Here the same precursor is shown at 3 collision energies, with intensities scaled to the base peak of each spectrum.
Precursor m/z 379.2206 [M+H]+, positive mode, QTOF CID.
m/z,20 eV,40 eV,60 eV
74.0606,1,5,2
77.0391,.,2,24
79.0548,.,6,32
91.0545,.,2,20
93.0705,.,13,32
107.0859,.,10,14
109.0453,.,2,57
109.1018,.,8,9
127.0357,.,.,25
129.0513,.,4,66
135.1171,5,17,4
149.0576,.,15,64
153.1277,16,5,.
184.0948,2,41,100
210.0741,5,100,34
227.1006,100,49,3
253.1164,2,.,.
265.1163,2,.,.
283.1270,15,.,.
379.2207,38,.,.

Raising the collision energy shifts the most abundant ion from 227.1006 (C8H14F3N2O2+) to 184.0948 (C7H13F3NO+).
fragments: 283.1270 C11H18F3N2O3+, 227.1006 C8H14F3N2O2+, 210.0741 C8H11F3NO2+, 184.0948 C7H13F3NO+, 153.1277 C10H17O+, 149.0576 C7H8F3+, 135.1171 C10H15+, 129.0513 C7H7F2+
formula: C18H29F3N2O3
smiles: O=C(NC1CCOC2(CCCCC2)C1)N1CCCC(C(O)C(F)(F)F)C1
